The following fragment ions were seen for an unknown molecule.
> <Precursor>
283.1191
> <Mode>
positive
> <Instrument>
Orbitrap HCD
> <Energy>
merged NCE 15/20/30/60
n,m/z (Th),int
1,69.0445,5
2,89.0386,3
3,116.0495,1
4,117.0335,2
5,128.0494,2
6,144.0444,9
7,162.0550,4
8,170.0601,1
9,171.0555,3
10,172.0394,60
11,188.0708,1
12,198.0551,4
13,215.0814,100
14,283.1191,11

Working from [M+H]+: M = 283.1191 - 1.0073 = 282.1118 Da.
Mass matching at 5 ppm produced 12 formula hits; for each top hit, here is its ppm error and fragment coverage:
C7H16ClFN8O -0.5 ppm, 98%
C15H14N4O2 +0.5 ppm, 100%
C10H15ClN8 +3.6 ppm, 59%
Selected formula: C15H14N4O2 (error +0.5 ppm, RDBE 11).
Interpreting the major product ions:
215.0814 C12H11N2O2+, loss of C3H4N2
198.0551 C12H8NO2+, loss of C3H7N3
172.0394 C10H6NO2+, loss of C5H9N3
144.0444 C9H6NO+, loss of C6H9N3O
69.0445 C3H5N2+, loss of C12H10N2O2
Result: EiM08-40244 | C15H14N4O2 | n1ccn(CCNC(=O)c2c[nH]c(=O)c3ccccc23)c1
